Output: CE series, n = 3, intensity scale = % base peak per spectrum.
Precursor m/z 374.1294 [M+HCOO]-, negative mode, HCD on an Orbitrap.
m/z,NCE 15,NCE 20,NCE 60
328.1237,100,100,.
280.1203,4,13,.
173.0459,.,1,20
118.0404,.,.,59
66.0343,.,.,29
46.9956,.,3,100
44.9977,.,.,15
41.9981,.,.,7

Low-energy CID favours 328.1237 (C16H18N5OS-), whereas high-energy CID favours 46.9956 (CH3S-).
1. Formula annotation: C16H19N5OS
2. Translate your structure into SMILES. CSCCC(C(=O)NCc1nnc2ccccn12)n1cccc1
3. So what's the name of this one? 4-(methylsulfanyl)-2-(1H-pyrrol-1-yl)-N-([1,2,4]triazolo[4,3-a]pyridin-3-ylmethyl)butanamide
